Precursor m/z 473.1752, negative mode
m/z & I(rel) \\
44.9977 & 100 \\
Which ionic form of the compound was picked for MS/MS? [M+HCOO]-. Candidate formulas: C21H22F2N6O2 (-0.5 ppm), C15H32N4O6S2 (+1.6 ppm), C24H21FN6O (+2.1 ppm), C14H28N4O11 (+3.6 ppm), C23H31ClF2OS (+4.1 ppm); 85 CHNOPSFCl formulas within 5 ppm. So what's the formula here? C21H22F2N6O2. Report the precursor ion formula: C22H23F2N6O4-. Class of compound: Organoheterocyclic compounds > Pyrrolidines > Phenylpyrrolidines. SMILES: c1(F)ccc(F)cc1C1CCCN1c1ccn2ncc(NC(=O)N3CCC(O)C3)c2n1. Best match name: Larotrectinib. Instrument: Orbitrap ID-X. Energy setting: NCE 15.
